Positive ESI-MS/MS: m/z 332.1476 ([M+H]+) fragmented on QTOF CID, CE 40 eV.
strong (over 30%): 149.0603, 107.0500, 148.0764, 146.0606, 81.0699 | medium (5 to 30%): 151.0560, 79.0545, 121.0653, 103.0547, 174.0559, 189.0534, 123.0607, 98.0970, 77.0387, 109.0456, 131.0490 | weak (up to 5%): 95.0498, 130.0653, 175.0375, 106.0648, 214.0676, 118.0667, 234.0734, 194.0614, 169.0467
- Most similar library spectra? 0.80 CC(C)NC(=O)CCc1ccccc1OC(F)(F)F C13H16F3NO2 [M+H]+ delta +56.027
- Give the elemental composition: C16H20F3NO3
- Fragmentation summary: 189.0534 C9H8F3O+, 121.0653 C8H9O+, 103.0547 C8H7+, 81.0699 C6H9+, 79.0545 C6H7+
- Connectivity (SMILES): C1CC(O)CCC1NC(=O)CCc1ccccc1OC(F)(F)F
- Structure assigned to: N-(4-hydroxycyclohexyl)-3-[2-(trifluoromethoxy)phenyl]propanamide
